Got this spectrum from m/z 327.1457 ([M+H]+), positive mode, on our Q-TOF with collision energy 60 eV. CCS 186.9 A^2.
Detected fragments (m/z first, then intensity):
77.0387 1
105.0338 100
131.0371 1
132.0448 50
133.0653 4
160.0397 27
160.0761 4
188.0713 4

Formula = C17H18N4O3
Smiles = CCOc1ccc2cc(C(=O)NCc3nnc(C4CC4)o3)[nH]c2c1
